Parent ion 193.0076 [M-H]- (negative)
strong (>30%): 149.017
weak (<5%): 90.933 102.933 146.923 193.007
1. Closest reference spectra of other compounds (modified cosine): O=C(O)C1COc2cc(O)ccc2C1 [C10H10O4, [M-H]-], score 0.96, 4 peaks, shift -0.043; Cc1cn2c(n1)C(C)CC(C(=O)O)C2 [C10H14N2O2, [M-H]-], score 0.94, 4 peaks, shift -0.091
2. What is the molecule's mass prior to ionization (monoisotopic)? 194.0150
3. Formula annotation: C8H6N2O2S
4. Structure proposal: O=C(O)c1ccc(-c2ccn[nH]2)s1
5. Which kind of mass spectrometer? Orbitrap ID-X
6. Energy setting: 15% (normalized)
